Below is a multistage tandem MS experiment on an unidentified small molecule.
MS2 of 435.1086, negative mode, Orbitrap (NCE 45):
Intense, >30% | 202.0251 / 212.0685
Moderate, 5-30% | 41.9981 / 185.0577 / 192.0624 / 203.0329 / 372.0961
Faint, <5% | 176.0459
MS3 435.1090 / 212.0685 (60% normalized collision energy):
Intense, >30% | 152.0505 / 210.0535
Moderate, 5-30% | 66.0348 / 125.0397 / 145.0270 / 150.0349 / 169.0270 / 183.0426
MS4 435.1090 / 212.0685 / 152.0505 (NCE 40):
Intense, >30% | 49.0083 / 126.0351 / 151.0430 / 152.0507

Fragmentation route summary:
C20H15F4N4O3-, minus C9H6FN3O3 gives C11H9F3N-, minus F3H3 gives C11H6N-
Adduct	[M-H]-
Formula	C20H16F4N4O3
Smiles	Cc1cc(C(=O)N2CCC(F)(c3cccc(C(F)(F)F)c3)C2)nc2[nH]c(=O)[nH]c(=O)c12
